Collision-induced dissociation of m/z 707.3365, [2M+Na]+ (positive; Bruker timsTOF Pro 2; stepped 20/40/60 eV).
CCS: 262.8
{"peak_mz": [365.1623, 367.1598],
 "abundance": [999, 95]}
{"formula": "C15H26N4O3S"}
